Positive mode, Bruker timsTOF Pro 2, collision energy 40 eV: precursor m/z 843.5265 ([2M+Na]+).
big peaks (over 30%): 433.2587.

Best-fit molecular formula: C24H34N4O2
Count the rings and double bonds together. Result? 10
